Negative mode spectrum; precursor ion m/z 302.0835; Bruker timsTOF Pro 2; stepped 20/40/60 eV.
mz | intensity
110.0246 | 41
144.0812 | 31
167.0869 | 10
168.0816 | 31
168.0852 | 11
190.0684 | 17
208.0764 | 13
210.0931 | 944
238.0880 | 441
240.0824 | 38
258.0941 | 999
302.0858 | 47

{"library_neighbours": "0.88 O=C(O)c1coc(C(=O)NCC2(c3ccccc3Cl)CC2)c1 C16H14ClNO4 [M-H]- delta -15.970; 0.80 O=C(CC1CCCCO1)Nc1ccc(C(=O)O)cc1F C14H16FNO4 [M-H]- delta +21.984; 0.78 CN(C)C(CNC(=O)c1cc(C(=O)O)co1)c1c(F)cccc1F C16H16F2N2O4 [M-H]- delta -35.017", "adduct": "[M-H]-", "neutral_mass": "303.0907", "candidate_formulas": "C16H14FNO4 (+0.3 ppm), C9H14FN7O2S (-2.0 ppm), C14H19F2NS2 (-6.3 ppm), C13H14N5O2P (+7.5 ppm), C14H22ClNS2 (+8.4 ppm); 50 CHNOPSFCl formulas within 10 ppm", "formula": "C16H14FNO4", "neutral_losses": "CO2 (carbon dioxide) to 258.0941", "smiles": "O=C(O)c1coc(C(=O)NCC2(c3ccccc3F)CC2)c1"}
